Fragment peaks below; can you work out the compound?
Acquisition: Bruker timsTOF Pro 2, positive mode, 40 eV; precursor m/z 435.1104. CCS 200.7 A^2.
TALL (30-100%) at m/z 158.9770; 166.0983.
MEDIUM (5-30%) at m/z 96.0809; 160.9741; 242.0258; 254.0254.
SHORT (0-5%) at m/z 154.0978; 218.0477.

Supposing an [M+H]+ ion, M works out to 435.1104 - 1.0073 = 434.1031 Da.
Accurate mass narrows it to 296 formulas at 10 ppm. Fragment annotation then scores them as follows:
C14H17ClF2N8O4 +0.4 ppm, 100%
C13H17F2N8O5P +0.8 ppm, 100%
C19H20Cl2N6O2 +1.5 ppm, 100%
Parsimony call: C19H20Cl2N6O2 (+1.5 ppm, RDBE 12) beats C14H17ClF2N8O4, which covers the fragments equally but needs more heteroatom kinds.
Candidate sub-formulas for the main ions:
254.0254 C11H10Cl2N3+, loss of C8H11N3O2
242.0258 C10H10Cl2N3+, loss of C9H11N3O2
166.0983 C8H12N3O+, loss of C11H9Cl2N3O
158.9770 C7H5Cl2+, loss of C12H16N6O2
154.0978 C7H12N3O+, loss of C12H9Cl2N3O
Observed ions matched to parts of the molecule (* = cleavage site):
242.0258 *Nc1ccnn1Cc1cccc(Cl)c1Cl
166.0983 *Cn1nc2n(c1=O)CCCCC2
158.9770 *Cc1cccc(Cl)c1Cl
154.0978 *n1nc2n(c1=O)CCCCC2
Formula C19H20Cl2N6O2 - structure O=C(Cn1nc2n(c1=O)CCCCC2)Nc1ccnn1Cc1cccc(Cl)c1Cl.
